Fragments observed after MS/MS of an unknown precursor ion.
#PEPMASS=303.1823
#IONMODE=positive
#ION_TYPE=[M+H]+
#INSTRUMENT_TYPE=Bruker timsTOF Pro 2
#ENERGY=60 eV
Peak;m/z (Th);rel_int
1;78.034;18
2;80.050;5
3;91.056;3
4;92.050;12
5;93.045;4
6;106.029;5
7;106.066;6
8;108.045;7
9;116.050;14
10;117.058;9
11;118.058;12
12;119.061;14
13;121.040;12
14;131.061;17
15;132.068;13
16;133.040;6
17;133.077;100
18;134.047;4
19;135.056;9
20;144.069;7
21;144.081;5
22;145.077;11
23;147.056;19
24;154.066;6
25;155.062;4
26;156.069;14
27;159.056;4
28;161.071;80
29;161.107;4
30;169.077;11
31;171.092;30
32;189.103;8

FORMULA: C16H22N4O2
SMILES: NC(=O)C1CCN(C(=O)c2cccnc2N2CCCCC2)C1
